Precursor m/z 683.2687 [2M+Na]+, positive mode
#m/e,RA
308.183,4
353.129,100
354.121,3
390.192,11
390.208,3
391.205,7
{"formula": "C18H22N2O2S", "instrument": "Bruker timsTOF Pro 2", "collision_energy": "20 eV", "ccs": "268.3"}
